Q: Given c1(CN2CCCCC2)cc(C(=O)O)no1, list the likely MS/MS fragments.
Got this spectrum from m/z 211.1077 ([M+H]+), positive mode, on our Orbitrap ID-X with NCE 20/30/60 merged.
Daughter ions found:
mz,intensity,formula
42.0337,2,C2H4N+
44.0494,3,C2H6N+
54.0337,2,C3H4N+
55.0541,8,C4H7+
56.0493,4,C3H6N+
69.0697,3,C5H9+
70.0649,12,C4H8N+
82.0286,3,C4H4NO+
84.0806,32,C5H10N+
86.0963,3,C5H12N+
98.0963,83,C6H12N+
124.1120,3,
127.0991,3,
166.1100,3,C9H14N2O+
167.1179,7,C9H15N2O+
211.1077,100,C10H15N2O3+
